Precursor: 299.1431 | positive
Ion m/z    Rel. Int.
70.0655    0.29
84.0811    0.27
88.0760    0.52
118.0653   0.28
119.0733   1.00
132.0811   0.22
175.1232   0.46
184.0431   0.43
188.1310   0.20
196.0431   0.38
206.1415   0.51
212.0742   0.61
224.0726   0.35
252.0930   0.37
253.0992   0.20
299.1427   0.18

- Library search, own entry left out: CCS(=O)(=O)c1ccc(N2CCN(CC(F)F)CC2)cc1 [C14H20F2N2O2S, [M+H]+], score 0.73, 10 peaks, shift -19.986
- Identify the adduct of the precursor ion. [M+H]+
- Possible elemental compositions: C12H16F2N6O (+1.5 ppm), C14H22N2O3S (+2.4 ppm), C12H24F2N2S2 (+3.1 ppm), C10H22N2O8 (-6.0 ppm), C14H22F4S (-6.7 ppm); 31 CHNOPSFCl formulas within 10 ppm
- Proposed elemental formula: C14H22N2O3S
- SMILES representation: CCS(=O)(=O)c1ccc(N2CCN(CCO)CC2)cc1
- Instrument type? Bruker timsTOF Pro 2
- Energy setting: 40 eV
- CCS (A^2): 180.0
